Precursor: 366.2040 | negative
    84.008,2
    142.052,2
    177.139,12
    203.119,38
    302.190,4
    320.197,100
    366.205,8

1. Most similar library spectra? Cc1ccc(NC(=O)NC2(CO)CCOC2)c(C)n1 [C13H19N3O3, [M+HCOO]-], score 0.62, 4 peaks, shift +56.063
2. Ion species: [M+HCOO]-
3. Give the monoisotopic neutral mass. 321.2052
4. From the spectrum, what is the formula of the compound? C17H27N3O3
5. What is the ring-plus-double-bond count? 6
6. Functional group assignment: amide; alcohol; pyrrolidine; pyrimidine
7. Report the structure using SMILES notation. CCC(C)c1nc(C)c(CC(=O)N2CC(O)CC2CO)c(C)n1
8. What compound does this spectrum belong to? 2-[2-(butan-2-yl)-4,6-dimethylpyrimidin-5-yl]-1-[4-hydroxy-2-(hydroxymethyl)pyrrolidin-1-yl]ethan-1-one
9. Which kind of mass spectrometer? Bruker timsTOF Pro 2
10. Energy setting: 20 eV
11. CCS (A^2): 197.7
